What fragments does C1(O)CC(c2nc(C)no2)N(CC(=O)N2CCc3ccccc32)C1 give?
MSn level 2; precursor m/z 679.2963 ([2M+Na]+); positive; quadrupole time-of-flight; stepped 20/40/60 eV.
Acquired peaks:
227.118 3 C14H15N2O+
245.129 9 C14H17N2O2+
249.100 3 C14H14N2NaO+
267.111 4 C14H16N2NaO2+
351.143 100 C17H20N4NaO3+
